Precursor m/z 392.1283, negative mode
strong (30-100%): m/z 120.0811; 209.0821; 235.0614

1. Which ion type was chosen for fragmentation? [M+Cl]-
2. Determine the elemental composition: C21H19N5O
3. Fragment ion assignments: 235.0614 C13H7N4O-
4. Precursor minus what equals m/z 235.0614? C8H12ClN
5. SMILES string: Cc1ccc(NC(=O)Nc2c(-c3ccncc3)nc3ccccn23)cc1C
6. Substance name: 1-(3,4-DIMETHYLPHENYL)-3-[2-(PYRIDIN-4-YL)IMIDAZO[1,2-A]PYRIDIN-3-YL]UREA
7. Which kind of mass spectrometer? Orbitrap ID-X
8. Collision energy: NCE 60
